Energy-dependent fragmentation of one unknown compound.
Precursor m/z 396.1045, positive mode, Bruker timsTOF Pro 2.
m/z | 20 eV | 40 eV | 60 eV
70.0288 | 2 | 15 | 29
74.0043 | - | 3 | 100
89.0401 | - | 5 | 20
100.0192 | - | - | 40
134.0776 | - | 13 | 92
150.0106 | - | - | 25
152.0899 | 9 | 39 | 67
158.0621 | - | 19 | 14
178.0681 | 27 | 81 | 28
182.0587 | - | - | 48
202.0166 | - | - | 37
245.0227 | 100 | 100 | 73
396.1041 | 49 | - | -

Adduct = [M+H]+
Formula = C17H16ClF2N5O2
Smiles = CC1(C(F)F)CN(C(=O)Nc2ccn(-c3ccc(Cl)cc3C#N)n2)CCO1
